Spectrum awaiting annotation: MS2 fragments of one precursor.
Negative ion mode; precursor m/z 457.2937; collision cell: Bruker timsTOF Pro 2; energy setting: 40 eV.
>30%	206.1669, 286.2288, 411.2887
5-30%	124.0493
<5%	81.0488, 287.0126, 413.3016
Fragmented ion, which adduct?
[M+HCOO]-
Provide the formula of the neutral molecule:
C23H36N6O
Translate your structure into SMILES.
Cn1cc(C(=O)NCC2CCN(c3cc(C(C)(C)C)nc(C(C)(C)C)n3)CC2)cn1
